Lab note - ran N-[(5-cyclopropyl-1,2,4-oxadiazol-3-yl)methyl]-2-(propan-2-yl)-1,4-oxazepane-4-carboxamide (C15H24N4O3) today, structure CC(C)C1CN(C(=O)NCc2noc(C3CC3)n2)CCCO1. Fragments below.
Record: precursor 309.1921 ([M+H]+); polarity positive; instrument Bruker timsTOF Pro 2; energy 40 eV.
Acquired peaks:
* 69.0707  19
* 84.0451  100
* 86.0609  75
* 87.0814  33
* 88.0763  13
* 126.1283  13
* 142.1231  33
* 144.1388  86
CCS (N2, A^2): 176.2
